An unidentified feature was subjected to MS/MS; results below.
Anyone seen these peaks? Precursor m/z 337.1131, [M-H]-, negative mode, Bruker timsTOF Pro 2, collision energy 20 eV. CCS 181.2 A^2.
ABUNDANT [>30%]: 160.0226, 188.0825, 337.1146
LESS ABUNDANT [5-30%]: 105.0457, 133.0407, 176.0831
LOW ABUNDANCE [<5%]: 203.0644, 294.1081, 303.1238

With [M-H]- as the ion type, we get M = 337.1131 + 1.0073 = 338.1204.
Note: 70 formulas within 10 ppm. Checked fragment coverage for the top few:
C18H18N4OS +0.7 ppm, 100%
C10H14N10O4 +1.3 ppm, 99%
C15H19FN4O2S -2.7 ppm, 99%
The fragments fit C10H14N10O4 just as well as C18H18N4OS, but the true formula is C18H18N4OS (+0.7 ppm, RDBE 12).
Fragment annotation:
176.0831 C9H10N3O-, loss of C9H7NS
160.0226 C9H6NS-, loss of C9H11N3O
133.0407 C7H5N2O-, loss of C11H12N2S
105.0457 C6H5N2-, loss of C12H12N2OS
Structural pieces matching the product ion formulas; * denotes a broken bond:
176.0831 *C(C)NC(=O)NCc1cccnc1
160.0226 *c1nc(-c2ccccc2)cs1
133.0407 *C(=O)NCc1cccnc1
105.0457 *NCc1cccnc1
Pretty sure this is 3-[1-(4-phenyl-1,3-thiazol-2-yl)ethyl]-1-[(pyridin-3-yl)methyl]urea, C18H18N4OS, SMILES O=C(NCc1cccnc1)NC(C)c1nc(-c2ccccc2)cs1.
